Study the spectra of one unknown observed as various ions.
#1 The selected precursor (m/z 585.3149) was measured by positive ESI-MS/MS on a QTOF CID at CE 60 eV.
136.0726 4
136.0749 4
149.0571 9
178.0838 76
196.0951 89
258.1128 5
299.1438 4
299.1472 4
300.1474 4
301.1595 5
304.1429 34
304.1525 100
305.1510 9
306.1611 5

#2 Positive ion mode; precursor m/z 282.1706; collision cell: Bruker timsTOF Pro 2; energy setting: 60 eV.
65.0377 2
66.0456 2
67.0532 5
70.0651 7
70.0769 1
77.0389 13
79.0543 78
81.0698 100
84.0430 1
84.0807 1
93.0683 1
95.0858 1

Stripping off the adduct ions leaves 281.1628 from 585.3149 as [2M+Na]+, 281.1633 from 282.1706 as [M+H]+.
Q: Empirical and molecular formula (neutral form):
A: C15H23NO4
Q: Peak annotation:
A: from the [M+H]+ precursor, 81.0698 C6H9+, 79.0543 C6H7+, 77.0389 C6H5+, 70.0651 C4H8N+, 67.0532 C5H7+
Q: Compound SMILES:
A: O=C(O)CCN(C(=O)C1CC=CCC1)C1CCOCC1
Q: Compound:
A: 3-[1-(cyclohex-3-en-1-yl)-N-(oxan-4-yl)formamido]propanoic acid
